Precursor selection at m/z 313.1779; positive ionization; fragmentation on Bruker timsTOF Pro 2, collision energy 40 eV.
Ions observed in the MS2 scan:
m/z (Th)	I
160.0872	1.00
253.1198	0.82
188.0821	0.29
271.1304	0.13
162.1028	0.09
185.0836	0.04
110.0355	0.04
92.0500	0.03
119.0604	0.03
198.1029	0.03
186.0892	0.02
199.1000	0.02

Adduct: [M+H]+
Neutral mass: 312.1699
Which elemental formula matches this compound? C16H20N6O
Calculate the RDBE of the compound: 10
Functional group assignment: amide; pyridine; pyrazole
Proposed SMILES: Cc1cc(C(=O)Nc2ccnn2C(C)C)c2c(C)nn(C)c2n1
